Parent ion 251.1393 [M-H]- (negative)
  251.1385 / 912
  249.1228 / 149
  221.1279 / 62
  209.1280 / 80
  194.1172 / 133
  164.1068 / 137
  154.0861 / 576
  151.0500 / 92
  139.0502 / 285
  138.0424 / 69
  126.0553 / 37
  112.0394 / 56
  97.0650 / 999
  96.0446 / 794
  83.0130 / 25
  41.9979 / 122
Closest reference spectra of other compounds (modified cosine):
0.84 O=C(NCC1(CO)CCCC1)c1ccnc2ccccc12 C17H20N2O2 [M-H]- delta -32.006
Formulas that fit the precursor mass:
C7H21N6O2P (+0.9 ppm), C11H22F2N2S (-2.4 ppm), C13H20N2O3 (-3.2 ppm), C13H23ClF2 (+3.7 ppm); 5 CHNOPSFCl formulas within 5 ppm
Which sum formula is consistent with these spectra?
C13H20N2O3
What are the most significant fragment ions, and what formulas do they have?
154.0861 C8H12NO2-, 97.0650 C6H9O-, 96.0446 C5H6NO-
Molecular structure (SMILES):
Cc1noc(C)c1C(=O)NCC1(CO)CCCC1
Instrument:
Orbitrap ID-X
CE:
NCE 30%
